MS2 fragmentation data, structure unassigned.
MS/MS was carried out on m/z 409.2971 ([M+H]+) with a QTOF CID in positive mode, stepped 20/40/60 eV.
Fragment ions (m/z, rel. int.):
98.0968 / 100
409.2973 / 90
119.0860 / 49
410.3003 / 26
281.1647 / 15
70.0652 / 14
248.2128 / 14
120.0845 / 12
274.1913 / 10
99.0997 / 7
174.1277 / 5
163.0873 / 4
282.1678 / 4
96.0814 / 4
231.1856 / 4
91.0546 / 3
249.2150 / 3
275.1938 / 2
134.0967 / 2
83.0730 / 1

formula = C25H36N4O
smiles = Cc1ccc(CNC(=O)NC(CN(C)C2CCN(C)CC2)c2ccccc2)c(C)c1
